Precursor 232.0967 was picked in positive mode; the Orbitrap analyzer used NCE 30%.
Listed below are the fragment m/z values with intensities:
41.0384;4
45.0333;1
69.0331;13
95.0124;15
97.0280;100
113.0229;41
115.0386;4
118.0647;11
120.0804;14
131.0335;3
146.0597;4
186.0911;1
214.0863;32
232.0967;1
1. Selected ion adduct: [M+H]+
2. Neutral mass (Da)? 231.0895
3. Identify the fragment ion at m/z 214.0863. C13H12NO2+
4. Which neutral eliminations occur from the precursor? H2O (water) to 214.0863
5. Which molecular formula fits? C13H13NO3
6. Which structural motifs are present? carboxylic acid; amide; benzene ring
7. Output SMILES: O=C(O)C1(C(=O)N2Cc3ccccc3C2)CC1
